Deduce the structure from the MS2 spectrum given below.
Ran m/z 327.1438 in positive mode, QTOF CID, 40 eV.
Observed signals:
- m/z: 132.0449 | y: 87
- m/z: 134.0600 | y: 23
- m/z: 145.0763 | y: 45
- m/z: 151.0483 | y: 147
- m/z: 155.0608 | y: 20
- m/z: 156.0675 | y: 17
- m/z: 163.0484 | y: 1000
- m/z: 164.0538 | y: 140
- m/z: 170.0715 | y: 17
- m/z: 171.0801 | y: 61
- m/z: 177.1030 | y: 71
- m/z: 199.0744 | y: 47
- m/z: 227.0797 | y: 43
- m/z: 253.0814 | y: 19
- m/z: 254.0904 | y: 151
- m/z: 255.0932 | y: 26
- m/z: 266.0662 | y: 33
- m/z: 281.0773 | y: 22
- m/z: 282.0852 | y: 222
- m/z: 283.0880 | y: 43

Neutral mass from [M+H]+: 327.1438 - 1.0073 = 326.1365 Da.
There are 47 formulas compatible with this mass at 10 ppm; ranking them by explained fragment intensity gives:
C15H17F3N4O +3.3 ppm, 90%
C13H14N10O +4.0 ppm, 90%
C9H19FN6O6 +4.6 ppm, 83%
C13H22N6S2 +5.5 ppm, 83%
Both C15H17F3N4O and C13H14N10O account for the product ions equally. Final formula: C15H17F3N4O (+3.3 ppm, RDBE 8).
Fragment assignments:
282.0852 C13H11F3N3O+, loss of dimethylamine or ethylamine (C2H7N)
254.0904 C12H11F3N3+, loss of C3H7NO
163.0484 C6H6F3N2+, loss of C9H12N2O
151.0483 C5H6F3N2+, loss of C10H12N2O
132.0449 C8H6NO+, loss of C7H12F3N3
Fragment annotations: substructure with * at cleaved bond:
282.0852 *C(=O)c1cccc(NCc2nccn2CC(F)(F)F)c1
254.0904 *c1cccc(NCc2nccn2CC(F)(F)F)c1
163.0484 *Cc1nccn1CC(F)(F)F
151.0483 *c1nccn1CC(F)(F)F
The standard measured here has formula C15H17F3N4O and structure CN(C)C(=O)c1cccc(NCc2nccn2CC(F)(F)F)c1.
